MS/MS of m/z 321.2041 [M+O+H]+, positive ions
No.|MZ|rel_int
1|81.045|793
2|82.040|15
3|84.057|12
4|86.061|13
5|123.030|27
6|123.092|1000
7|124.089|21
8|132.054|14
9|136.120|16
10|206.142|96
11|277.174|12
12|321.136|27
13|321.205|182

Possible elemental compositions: C15H24N6O (+2.5 ppm), C13H29N4O2P (-3.0 ppm), C14H29ClN4O (-3.6 ppm), C15H32N2S2 (+4.0 ppm); 13 CHNOPSFCl formulas within 10 ppm. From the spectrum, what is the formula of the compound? C15H24N6O. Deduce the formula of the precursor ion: C15H25N6O2+. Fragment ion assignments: 123.092 C7H11N2+; 81.045 C4H5N2+. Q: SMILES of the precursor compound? c1c(CN2CC(OC)CC2c2nncn2C)cnn1C(C)C. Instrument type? Bruker timsTOF Pro 2. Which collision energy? stepped 20/40/60 eV. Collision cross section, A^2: 182.1.
